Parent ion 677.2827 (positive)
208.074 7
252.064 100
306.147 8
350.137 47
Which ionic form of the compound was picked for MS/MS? [2M+Na]+. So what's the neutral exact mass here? 327.1471. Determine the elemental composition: C19H21NO4. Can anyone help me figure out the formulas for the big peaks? 350.137 C19H21NNaO4+, 306.147 C18H21NNaO2+, 252.064 C13H11NNaO3+. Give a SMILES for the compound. CC(OC(=O)c1nc(-c2ccccc2)oc1C1CC1)C1CCOC1. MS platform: Bruker timsTOF Pro 2. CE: 60 eV. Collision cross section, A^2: 251.3.
